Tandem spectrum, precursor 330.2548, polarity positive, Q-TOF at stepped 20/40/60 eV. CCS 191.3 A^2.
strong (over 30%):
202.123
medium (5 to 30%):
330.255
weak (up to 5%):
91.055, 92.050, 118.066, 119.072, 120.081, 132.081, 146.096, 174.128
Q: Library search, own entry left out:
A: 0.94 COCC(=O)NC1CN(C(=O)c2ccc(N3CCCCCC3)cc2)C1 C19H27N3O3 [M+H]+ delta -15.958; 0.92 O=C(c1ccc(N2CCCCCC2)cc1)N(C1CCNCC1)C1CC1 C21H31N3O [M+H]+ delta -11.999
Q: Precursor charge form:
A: [M+H]+
Q: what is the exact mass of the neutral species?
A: 329.2467
Q: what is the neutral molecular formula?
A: C20H31N3O
Q: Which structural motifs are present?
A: amide; secondary amine; aniline nitrogen; benzene ring; pyrrolidine
Q: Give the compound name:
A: 4-(azepan-1-yl)-N-propyl-N-(pyrrolidin-3-yl)benzamide
Q: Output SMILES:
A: CCCN(C(=O)c1ccc(N2CCCCCC2)cc1)C1CCNC1
